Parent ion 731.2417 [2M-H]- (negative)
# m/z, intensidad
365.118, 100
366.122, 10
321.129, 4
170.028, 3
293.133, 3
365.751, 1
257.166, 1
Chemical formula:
C17H22N2O5S
Major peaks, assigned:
365.118 C17H21N2O5S-
Report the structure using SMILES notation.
C(=O)(c1ccc(S(N)(=O)=O)c(C)c1)N1C(C(=O)O)CC2CCCCC21
Substance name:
1-(3-methyl-4-sulfamoylbenzoyl)-octahydro-1H-indole-2-carboxylic acid
MS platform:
Bruker timsTOF Pro 2
Collision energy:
40 eV
CCS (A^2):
253.6
